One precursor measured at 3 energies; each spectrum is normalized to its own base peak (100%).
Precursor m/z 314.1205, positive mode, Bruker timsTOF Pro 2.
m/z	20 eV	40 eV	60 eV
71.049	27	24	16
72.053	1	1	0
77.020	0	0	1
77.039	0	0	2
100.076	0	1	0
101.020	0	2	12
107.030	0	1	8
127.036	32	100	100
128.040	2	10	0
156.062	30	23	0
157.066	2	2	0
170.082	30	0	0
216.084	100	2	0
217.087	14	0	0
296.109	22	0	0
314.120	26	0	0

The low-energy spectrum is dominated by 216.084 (C10H12F2NO2+), the high-energy spectrum by 127.036 (C7H5F2+).
Adduct	[M+H]+
Formula	C15H17F2NO4
Name	3-{N-[(2,3-difluorophenyl)methyl]-1-(oxolan-2-yl)formamido}propanoic acid
Smiles	O=C(O)CCN(Cc1cccc(F)c1F)C(=O)C1CCCO1
